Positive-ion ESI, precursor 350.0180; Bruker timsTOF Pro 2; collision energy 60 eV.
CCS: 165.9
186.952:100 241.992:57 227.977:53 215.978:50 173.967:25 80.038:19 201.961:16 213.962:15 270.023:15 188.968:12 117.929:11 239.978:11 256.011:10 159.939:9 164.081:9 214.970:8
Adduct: [M+H]+
Formula: C11H16BrN3O3S
Fragments: 241.992 C8H9BrN3O+, 227.977 C7H7BrN3O+, 186.952 C5H4BrN2O+
Smiles: COc1nc(N2CCS(=O)(=O)CC(C)C2)ncc1Br
